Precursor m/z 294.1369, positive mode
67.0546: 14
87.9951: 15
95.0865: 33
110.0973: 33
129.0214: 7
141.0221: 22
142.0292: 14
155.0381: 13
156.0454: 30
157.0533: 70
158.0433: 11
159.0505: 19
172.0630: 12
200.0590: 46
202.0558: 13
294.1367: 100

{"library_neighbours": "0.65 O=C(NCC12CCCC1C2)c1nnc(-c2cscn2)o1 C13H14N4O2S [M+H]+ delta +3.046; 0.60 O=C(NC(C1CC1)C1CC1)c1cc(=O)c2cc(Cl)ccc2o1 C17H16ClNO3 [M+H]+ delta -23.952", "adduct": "[M+H]+", "neutral_mass": "293.1295", "candidate_formulas": "C15H20ClN3O (+0.5 ppm), C13H19N5OS (-4.8 ppm), C16H15N5O (+6.7 ppm), C10H20FN5O2S (-8.7 ppm), C8H14F3N9 (-9.6 ppm); 22 CHNOPSFCl formulas within 10 ppm", "formula": "C15H20ClN3O", "precursor_ion": "C15H21ClN3O+", "fragments": "200.0590 C8H11ClN3O+; 157.0533 C7H10ClN2+; 141.0221 C6H6ClN2+; 110.0973 C7H12N+; 95.0865 C7H11+", "smiles": "CC(C)c1ncc(Cl)c(C(=O)NC(C2CC2)C2CC2)n1", "instrument": "Bruker timsTOF Pro 2", "collision_energy": "stepped 20/40/60 eV", "ccs": "174.7"}
